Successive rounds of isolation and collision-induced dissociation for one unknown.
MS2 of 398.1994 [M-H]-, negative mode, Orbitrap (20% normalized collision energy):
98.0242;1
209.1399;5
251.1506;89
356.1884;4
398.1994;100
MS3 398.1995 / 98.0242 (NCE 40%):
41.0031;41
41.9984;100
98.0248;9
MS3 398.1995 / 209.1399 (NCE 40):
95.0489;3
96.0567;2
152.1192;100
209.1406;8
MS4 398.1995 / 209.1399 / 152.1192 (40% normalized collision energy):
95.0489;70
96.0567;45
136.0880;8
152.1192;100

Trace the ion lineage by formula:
C21H25FN5O2-, minus C17H21FN4 gives C4H4NO2-
C21H25FN5O2-, minus C11H8FNO gives C10H17N4O-, minus C2H3NO gives C8H14N3-
- Formula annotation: C21H26FN5O2
- Which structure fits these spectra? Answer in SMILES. CC(=O)NC(Cc1c[nH]c2cc(F)ccc12)C(=O)Nc1cc(CC(C)(C)C)[nH]n1
- What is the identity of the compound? N-[3-(2,2-dimethylpropyl)-1H-pyrazol-5-yl]-2-acetamido-3-(6-fluoro-1H-indol-3-yl)propanamide
